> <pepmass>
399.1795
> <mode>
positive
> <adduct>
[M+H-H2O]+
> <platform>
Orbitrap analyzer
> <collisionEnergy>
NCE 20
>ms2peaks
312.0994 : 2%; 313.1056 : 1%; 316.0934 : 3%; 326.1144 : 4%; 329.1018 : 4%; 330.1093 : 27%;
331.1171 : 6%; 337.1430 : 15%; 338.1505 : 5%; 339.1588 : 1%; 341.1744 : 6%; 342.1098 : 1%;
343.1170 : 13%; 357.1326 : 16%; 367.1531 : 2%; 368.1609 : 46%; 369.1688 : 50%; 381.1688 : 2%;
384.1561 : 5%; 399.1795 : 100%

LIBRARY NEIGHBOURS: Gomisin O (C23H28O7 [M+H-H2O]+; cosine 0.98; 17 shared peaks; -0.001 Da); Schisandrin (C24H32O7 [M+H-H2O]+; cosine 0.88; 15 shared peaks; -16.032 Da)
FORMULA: C23H28O7
FRAGMENTS: 369.1688 C22H25O5+; 368.1609 C22H24O5+; 330.1093 C18H18O6+
CLASS: Phenylpropanoids and polyketides > Tannins > Hydrolyzable tannins
GROUPS: alcohol; methoxy; benzene ring
NAME: Besigomsin
SMILES: c12c(cc3c(c1OC)OCO3)CC(C)C(C)(O)Cc1cc(OC)c(OC)c(OC)c1-2
REPORTED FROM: Schisandra chinensis, Kadsura interior, among others
